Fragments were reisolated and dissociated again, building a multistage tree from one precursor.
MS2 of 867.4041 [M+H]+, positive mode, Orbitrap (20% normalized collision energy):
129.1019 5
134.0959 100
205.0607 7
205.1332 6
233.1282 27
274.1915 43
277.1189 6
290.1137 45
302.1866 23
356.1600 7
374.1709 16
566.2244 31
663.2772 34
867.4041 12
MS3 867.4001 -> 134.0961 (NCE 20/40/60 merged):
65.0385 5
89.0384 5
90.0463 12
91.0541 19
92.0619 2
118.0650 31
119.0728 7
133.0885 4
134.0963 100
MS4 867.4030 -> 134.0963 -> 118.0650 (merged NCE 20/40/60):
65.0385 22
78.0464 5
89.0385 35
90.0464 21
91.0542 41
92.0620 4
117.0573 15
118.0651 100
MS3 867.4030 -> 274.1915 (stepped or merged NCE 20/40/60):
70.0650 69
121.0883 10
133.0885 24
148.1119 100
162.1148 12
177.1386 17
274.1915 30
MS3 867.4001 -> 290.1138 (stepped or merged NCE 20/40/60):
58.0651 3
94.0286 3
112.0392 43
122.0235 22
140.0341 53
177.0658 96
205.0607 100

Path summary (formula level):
C45H55N8O10+ -(C36H43N7O10)-> C9H12N+ -(CH4)-> C8H8N+
So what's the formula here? C45H54N8O10. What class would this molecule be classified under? Organic acids and derivatives > Peptidomimetics > Depsipeptides. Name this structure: Pristinamycin IA. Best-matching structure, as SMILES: CCC1NC(=O)C(NC(=O)c2ncccc2O)C(C)OC(=O)C(c2ccccc2)NC(=O)C2CC(=O)CCN2C(=O)C(Cc2ccc(N(C)C)cc2)N(C)C(=O)C2CCCN2C1=O.
